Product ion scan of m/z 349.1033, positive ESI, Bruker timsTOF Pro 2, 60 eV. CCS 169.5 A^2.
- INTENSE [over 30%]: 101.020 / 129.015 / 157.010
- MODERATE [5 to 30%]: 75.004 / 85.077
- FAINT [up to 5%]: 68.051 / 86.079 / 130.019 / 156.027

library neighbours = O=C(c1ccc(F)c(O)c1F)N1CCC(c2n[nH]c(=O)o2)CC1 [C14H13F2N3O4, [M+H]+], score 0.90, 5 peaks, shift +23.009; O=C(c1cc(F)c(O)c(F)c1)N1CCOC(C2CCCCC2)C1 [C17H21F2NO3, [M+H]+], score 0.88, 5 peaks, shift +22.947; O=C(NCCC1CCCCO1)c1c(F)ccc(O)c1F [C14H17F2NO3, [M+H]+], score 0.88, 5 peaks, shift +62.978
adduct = [M+H]+
neutral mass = 348.0955
formula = C14H18F2N2O4S
smiles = CCS(=O)(=O)N1CCN(C(=O)c2cc(F)cc(F)c2O)C(C)C1
